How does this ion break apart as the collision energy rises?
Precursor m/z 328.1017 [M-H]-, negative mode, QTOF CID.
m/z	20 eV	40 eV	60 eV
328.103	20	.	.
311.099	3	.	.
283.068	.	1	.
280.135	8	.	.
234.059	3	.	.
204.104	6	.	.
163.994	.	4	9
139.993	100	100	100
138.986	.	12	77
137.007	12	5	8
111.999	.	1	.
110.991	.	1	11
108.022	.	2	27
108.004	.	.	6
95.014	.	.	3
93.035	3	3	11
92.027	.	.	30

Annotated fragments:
139.993 C6H4O2S-, 138.986 C6H3O2S-, 137.007 C7H5OS-, 110.991 C5H3OS-, 93.035 C6H5O-, 92.027 C6H4O-
What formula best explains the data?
C18H19NO3S
Output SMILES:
O=C(CS(=O)c1ccc(O)cc1)NC1(c2ccccc2)CCC1
Annotated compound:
2-(4-hydroxybenzenesulfinyl)-N-(1-phenylcyclobutyl)acetamide
